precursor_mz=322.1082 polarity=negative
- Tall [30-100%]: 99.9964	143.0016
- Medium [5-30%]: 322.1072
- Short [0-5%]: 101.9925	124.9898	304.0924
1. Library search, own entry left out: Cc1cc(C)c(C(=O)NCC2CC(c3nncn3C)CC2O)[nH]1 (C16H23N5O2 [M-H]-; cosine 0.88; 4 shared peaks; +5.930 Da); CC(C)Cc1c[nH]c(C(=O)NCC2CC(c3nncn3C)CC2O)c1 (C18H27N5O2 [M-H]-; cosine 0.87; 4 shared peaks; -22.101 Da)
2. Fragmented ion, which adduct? [M-H]-
3. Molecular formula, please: C14H18ClN5O2
4. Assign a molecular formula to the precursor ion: C14H17ClN5O2-
5. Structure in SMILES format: Cn1cnnc1C1CC(O)C(CNC(=O)c2cc(Cl)c[nH]2)C1
6. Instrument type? Bruker timsTOF Pro 2
7. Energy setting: 40 eV
8. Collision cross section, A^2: 169.4
